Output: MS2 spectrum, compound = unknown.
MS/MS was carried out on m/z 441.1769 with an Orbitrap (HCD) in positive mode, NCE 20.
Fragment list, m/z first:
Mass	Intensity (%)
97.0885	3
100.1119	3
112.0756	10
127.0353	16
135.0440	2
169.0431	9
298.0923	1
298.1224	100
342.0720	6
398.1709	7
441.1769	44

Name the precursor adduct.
[M+H]+
Formula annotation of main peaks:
342.0720 C14H14F2N3O3S+, 298.1224 C13H20N3O3S+, 127.0353 C7H5F2+, 97.0885 C6H11N+
Note: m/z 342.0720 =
C14H14F2N3O3S+
Which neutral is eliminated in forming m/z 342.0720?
C6H13N
Formula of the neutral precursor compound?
C20H26F2N4O3S
What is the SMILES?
CCCn1cc(C(=O)NCc2ccc(F)cc2F)c(S(=O)(=O)N2CCC(C)CC2)n1
Compound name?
N-[(2,4-DIFLUOROPHENYL)METHYL]-3-[(4-METHYLPIPERIDIN-1-YL)SULFONYL]-1-PROPYL-1H-PYRAZOLE-4-CARBOXAMIDE
